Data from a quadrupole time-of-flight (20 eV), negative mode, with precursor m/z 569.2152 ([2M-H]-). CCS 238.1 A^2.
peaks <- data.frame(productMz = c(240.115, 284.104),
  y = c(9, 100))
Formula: C15H15N3O3
Groups: carboxylic acid; amide; benzene ring; pyrazole
Smiles: c1ccc(C2CC2C(=O)Nc2cc(C(=O)O)[nH]n2)cc1C
Name: rac-3-[(1R,2R)-2-(3-methylphenyl)cyclopropaneamido]-1H-pyrazole-5-carboxylic acid
